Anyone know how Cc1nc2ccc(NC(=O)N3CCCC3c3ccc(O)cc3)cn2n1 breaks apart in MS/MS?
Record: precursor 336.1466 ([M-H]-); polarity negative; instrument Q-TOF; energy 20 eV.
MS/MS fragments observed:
      m/z intensité attribution
 242.1041       100 C12H12N5O-
 162.0924        32 C10H12NO-
 173.0467        25  C8H5N4O-
 336.1468        12 C18H18N5O2-
 147.0673         7   C7H7N4-
  93.0337         3    C6H5O-
